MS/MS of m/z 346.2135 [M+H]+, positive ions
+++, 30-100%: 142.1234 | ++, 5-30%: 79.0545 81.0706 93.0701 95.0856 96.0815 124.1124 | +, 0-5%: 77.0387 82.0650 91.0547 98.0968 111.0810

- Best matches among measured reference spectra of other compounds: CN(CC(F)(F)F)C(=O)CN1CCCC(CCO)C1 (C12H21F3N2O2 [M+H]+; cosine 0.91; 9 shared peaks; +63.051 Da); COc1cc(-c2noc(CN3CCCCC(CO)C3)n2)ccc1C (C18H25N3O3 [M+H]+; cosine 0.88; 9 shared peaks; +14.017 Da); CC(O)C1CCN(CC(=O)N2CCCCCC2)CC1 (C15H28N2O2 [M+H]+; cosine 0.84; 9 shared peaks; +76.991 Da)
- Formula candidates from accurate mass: C12H27N9OS (+0.9 ppm), C19H27N3O3 (+2.8 ppm), C12H24FN9O2 (+7.3 ppm), C17H26F3N3O (+9.9 ppm); 27 CHNOPSFCl formulas within 10 ppm
- Best-fit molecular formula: C19H27N3O3
- For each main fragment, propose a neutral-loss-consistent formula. 142.1234 C8H16NO+; 124.1124 C8H14N+; 96.0815 C6H10N+; 81.0706 C6H9+; 79.0545 C6H7+
- Predicted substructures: amide; alcohol; tertiary amine; benzene ring; piperidine
- Name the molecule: N-cyclopropyl-2-{2-[3-(2-hydroxyethyl)piperidin-1-yl]acetamido}benzamide
- Resolved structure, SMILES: O=C(CN1CCCC(CCO)C1)Nc1ccccc1C(=O)NC1CC1
- Which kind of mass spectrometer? Bruker timsTOF Pro 2
- Energy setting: 60 eV
- Collision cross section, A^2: 193.1
